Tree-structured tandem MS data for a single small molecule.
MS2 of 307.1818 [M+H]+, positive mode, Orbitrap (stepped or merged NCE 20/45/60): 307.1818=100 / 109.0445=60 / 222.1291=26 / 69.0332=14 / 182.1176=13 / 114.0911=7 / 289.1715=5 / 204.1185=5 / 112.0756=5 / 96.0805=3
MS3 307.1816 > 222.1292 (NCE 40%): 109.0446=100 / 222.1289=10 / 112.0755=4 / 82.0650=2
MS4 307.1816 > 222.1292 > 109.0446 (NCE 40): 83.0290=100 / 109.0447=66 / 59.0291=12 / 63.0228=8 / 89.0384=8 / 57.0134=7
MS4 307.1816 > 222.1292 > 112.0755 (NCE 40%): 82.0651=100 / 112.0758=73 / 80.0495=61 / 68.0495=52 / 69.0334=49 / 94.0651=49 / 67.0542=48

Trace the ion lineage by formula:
C17H24FN2O2+ -(C4H7NO)-> C13H17FNO+ -(C6H11NO)-> C7H6F+
C17H24FN2O2+ -(C4H7NO)-> C13H17FNO+ -(C7H7F)-> C6H10NO+
formula: C17H23FN2O2
smiles: O=C(NC1CN(Cc2cccc(F)c2)CCC1CO)C1CC1
